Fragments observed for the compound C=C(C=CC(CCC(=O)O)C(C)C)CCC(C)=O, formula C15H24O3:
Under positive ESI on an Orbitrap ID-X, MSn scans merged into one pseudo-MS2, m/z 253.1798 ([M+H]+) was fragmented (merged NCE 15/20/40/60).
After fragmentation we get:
peak(43.018, 461) peak(67.054, 406) peak(77.039, 330) peak(79.054, 356) peak(81.070, 601) peak(85.065, 620) peak(91.054, 280) peak(93.070, 555) peak(105.070, 269) peak(109.101, 355) peak(119.085, 340) peak(121.101, 831) peak(127.075, 637) peak(128.062, 383) peak(157.101, 253) peak(159.117, 244) peak(175.148, 320) peak(199.148, 749) peak(217.159, 691) peak(235.170, 1000)
